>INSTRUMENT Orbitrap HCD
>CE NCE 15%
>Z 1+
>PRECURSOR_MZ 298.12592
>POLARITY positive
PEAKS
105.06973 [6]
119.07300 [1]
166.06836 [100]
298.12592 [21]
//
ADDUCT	[M+H-H2O]+
NEUTRAL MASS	315.1293
FRAGMENTS	166.06836 C9H12NS+; 105.06973 C8H9+
FORMULA	C18H21NO2S
RDBE	9
SMILES	CSc1ccc(C(O)CNC(=O)Cc2cccc(C)c2)cc1
